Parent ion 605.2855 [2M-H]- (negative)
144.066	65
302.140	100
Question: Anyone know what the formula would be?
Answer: C17H21NO4
Question: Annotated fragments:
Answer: 302.140 C17H20NO4-; 144.066 C6H10NO3-
Question: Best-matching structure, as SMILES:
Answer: O=C(O)CC1COCCN1C(=O)C1CCCc2ccccc21
Question: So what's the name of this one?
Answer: 2-[4-(1,2,3,4-tetrahydronaphthalene-1-carbonyl)morpholin-3-yl]acetic acid
Question: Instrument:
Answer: Bruker timsTOF Pro 2
Question: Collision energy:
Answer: stepped 20/40/60 eV
Question: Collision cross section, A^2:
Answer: 237.7
